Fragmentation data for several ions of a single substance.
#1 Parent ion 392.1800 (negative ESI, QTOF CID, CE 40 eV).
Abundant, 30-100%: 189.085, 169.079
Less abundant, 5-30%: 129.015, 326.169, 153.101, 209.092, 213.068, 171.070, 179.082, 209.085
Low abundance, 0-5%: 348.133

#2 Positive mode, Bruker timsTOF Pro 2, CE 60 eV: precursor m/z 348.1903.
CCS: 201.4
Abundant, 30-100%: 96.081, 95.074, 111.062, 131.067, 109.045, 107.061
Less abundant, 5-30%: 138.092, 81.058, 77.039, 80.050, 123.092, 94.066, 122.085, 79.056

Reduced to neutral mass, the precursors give 347.1818 from 392.1800 as [M+HCOO]-; 347.1830 from 348.1903 as [M+H]+.
formula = C16H24F3N3O2
fragments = from the [M+HCOO]- precursor, 326.169 C16H22F2N3O2-, 209.092 C8H12F3N2O-, 189.085 C8H11F2N2O-, 179.082 C9H11N2O2-
smiles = Cc1noc(C)c1CC(C)NC(=O)NC1CCC(C(F)(F)F)CC1
